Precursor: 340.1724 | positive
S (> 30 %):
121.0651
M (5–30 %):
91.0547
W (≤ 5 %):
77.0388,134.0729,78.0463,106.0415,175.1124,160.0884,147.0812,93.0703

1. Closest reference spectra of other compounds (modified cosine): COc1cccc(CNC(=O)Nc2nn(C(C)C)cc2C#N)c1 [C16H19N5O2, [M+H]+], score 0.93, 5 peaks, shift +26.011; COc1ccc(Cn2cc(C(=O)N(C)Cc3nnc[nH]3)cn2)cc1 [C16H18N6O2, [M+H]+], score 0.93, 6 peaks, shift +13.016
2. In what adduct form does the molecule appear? [M+H]+
3. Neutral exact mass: 339.1646
4. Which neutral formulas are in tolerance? C13H29N3O3S2 (+0.3 ppm), C18H23F2NO3 (+1.5 ppm), C21H22FNO2 (+4.9 ppm), C13H21F4N5O (-9.1 ppm); 34 CHNOPSFCl formulas within 10 ppm
5. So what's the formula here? C18H23F2NO3
6. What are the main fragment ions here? 121.0651 C8H9O+, 91.0547 C7H7+, 77.0388 C6H5+
7. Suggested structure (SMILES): COc1cccc(C2(C(=O)N3CCC(OC(F)F)C3)CCCC2)c1
8. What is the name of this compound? (3S)-3-(difluoromethoxy)-1-[1-(3-methoxyphenyl)cyclopentanecarbonyl]pyrrolidine
9. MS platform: Bruker timsTOF Pro 2
10. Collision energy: 60 eV
11. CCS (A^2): 175.3
